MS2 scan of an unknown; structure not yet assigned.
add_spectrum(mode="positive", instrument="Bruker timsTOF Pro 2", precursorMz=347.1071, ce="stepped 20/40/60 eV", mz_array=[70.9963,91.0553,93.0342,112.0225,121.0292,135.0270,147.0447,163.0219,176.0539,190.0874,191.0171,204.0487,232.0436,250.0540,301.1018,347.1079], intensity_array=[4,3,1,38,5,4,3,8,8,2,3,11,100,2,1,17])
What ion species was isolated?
[M+H]+
Based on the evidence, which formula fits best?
C17H18N2O4S
Substructures:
carboxylic acid, amide, benzene ring, pyrrolidine, thiazole
Give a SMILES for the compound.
Cc1nc(COc2cccc(C(=O)N3CCCC3C(=O)O)c2)cs1
